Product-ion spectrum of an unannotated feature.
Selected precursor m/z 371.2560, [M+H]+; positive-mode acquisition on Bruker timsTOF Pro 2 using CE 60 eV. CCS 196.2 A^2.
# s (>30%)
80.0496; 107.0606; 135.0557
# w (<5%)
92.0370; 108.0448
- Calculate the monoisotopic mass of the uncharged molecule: 370.2481
- Which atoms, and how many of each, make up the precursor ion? C20H31N6O+
- Major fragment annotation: 135.0557 C7H7N2O+, 108.0448 C6H6NO+, 107.0606 C6H7N2+, 80.0496 C5H6N+
- m/z 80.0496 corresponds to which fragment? C5H6N+
- Which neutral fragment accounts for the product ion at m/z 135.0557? C13H24N4
- Which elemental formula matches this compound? C20H30N6O
- Unsaturation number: 9
- Functional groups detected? amide, piperidine, pyrazole
- Assigned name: 1-[1-(butan-2-yl)-5-cyclopropyl-1H-pyrazole-4-carbonyl]-4-(5-ethyl-1H-1,2,4-triazol-3-yl)piperidine
- Candidate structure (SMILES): CC(CC)n1ncc(C(=O)N2CCC(c3n[nH]c(CC)n3)CC2)c1C1CC1
